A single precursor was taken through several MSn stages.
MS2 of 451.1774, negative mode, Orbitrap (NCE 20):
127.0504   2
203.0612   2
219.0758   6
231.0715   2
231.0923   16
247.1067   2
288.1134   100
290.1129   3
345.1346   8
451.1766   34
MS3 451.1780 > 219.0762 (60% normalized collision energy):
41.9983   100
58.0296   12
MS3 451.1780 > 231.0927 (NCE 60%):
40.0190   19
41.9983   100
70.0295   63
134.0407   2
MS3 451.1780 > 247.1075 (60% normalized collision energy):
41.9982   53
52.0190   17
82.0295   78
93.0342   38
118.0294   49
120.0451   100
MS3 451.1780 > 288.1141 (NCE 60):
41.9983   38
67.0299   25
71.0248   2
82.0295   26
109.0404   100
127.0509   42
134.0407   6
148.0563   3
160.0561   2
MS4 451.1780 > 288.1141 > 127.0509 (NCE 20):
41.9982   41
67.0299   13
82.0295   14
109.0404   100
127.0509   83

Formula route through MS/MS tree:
C24H24FN4O4- -(C13H13FN2O)-> C11H11N2O3-
C24H24FN4O4- -(C11H9FN2O)-> C13H15N2O3-
Question: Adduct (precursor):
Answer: [M-H]-
Question: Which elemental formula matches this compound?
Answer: C24H25FN4O4
Question: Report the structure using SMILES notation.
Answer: COc1ccccc1CN1C(=O)NC(CCC(=O)NCCc2c[nH]c3ccc(F)cc23)C1=O
